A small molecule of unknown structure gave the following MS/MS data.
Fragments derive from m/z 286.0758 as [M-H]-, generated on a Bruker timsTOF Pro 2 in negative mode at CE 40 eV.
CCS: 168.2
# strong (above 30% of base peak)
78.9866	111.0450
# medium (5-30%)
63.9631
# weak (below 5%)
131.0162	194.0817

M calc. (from [M-H]-): 286.0758 + 1.0073 = 287.0831 Da
We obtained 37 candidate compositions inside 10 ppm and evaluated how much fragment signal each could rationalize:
C12H17NO5S +1.2 ppm, 100%
C10H19F2NO2S2 +1.9 ppm, 100%
C9H18FNO6S -2.8 ppm, 100%
C7H18ClN5O3S +4.1 ppm, 100%
C10H14FN5O2S -7.5 ppm, 100%
Parsimony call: C12H17NO5S (+1.2 ppm, RDBE 5) beats C10H19F2NO2S2, which covers the fragments equally but needs more heteroatom kinds.
Assigned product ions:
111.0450 C6H7O2-, loss of C6H9NO3S
78.9866 CH3O2S-, loss of C11H13NO3
63.9631 O2S-, loss of C12H16NO3
Annotated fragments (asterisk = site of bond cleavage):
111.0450 *c1ccc(COC)o1
Compound: COCc1ccc(C(=O)NC2(C)CCS(=O)(=O)C2)o1; Formula: C12H17NO5S
